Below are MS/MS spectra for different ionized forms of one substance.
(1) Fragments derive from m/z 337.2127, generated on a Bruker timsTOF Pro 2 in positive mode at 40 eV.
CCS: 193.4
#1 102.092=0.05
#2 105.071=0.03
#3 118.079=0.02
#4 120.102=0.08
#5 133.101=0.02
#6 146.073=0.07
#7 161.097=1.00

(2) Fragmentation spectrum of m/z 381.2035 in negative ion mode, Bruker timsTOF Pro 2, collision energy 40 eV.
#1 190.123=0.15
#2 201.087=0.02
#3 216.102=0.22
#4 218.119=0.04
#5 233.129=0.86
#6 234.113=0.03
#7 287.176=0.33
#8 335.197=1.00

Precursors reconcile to 336.2054 from 337.2127 as [M+H]+, 336.2053 from 381.2035 as [M+HCOO]-.
What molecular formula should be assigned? C18H28N2O4. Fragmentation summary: from the [M+HCOO]- precursor, 335.197 C18H27N2O4-; 287.176 C17H23N2O2-; 233.129 C13H17N2O2-; 216.102 C13H14NO2-; 190.123 C12H16NO-. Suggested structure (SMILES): CC(CO)(CO)CNC(=O)CNC(=O)c1ccc(C(C)(C)C)cc1.
